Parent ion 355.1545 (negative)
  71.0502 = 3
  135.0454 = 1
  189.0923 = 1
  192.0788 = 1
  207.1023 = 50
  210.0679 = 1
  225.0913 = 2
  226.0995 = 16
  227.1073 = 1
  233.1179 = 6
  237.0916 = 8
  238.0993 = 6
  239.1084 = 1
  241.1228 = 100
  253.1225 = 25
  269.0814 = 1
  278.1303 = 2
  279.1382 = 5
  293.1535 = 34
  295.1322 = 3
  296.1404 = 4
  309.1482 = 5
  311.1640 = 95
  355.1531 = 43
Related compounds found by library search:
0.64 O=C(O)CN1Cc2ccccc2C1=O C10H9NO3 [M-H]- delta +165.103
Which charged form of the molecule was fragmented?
[M-H]-
From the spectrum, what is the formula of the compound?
C21H24O5
Can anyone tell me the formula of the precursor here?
C21H23O5-
Key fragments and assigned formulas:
311.1640 C20H23O3-, 293.1535 C20H21O2-, 253.1225 C17H17O2-, 241.1228 C16H17O2-, 238.0993 C16H14O2-, 237.0916 C16H13O2-, 226.0995 C15H14O2-, 207.1023 C12H15O3-
Losses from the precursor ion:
CO2 (carbon dioxide) to 311.1640
SMILES:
c1cccc(CCc2cc(OC)c3c(c2C(=O)O)OC(C(C)(C)O)C3)c1
MS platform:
Orbitrap ID-X
Which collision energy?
30% (normalized)
